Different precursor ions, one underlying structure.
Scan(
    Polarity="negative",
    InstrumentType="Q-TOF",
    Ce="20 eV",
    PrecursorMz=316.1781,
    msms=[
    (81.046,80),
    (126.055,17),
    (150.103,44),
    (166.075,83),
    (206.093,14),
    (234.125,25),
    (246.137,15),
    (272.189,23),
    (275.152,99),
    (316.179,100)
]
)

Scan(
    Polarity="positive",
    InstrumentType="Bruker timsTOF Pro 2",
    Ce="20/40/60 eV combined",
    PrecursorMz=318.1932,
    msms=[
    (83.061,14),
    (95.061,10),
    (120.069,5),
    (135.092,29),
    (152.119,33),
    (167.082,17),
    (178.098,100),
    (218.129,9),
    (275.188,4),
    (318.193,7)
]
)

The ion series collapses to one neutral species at 317.1854 from 316.1781 as [M-H]-, 317.1859 from 318.1932 as [M+H]+.
Q: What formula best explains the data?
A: C16H23N5O2
Q: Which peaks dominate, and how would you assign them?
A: from the [M+H]+ precursor, 178.098 C9H12N3O+, 167.082 C8H11N2O2+, 152.119 C8H14N3+, 135.092 C8H11N2+, 83.061 C4H7N2+
Q: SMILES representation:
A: Cc1cnn(C2CCN(C(=O)Nc3c(C)noc3C(C)C)C2)c1
Q: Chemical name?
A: 3-(4-methyl-1H-pyrazol-1-yl)-N-[3-methyl-5-(propan-2-yl)-1,2-oxazol-4-yl]pyrrolidine-1-carboxamide
